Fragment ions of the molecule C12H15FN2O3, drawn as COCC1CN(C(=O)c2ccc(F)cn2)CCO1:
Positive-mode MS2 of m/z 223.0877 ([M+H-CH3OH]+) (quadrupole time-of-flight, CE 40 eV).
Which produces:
76.0188 <6> / 96.0246 <100> "C5H3FN+" / 123.0359 <6> "C6H4FN2+" / 124.0181 <4> / 124.0214 <5> "C6H3FNO+" / 167.0580 <3>
CCS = 140.3
